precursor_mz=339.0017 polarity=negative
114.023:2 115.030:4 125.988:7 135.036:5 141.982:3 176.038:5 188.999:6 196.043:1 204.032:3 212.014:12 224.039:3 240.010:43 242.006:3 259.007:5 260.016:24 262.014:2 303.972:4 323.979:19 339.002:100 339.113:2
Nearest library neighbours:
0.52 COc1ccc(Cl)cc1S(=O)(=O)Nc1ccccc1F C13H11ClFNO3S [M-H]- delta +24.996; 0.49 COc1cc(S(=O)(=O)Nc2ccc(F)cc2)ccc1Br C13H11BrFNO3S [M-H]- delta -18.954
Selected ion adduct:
[M-H]-
Formula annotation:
C14H10ClFN2O3S
Assign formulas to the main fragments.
323.979 C13H6ClFN2O3S-, 303.972 C13H5ClN2O3S-, 135.036 C7H4FN2-, 125.988 C6H3ClO-, 115.030 C7H3N2-
Compound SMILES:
COc1ccc(S(=O)(=O)Nc2ccc(C#N)cc2F)cc1Cl
Name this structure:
3-chloro-N-(4-cyano-2-fluorophenyl)-4-methoxybenzene-1-sulfonamide
Instrument:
Bruker timsTOF Pro 2
Energy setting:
20/40/60 eV combined
CCS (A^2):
172.9
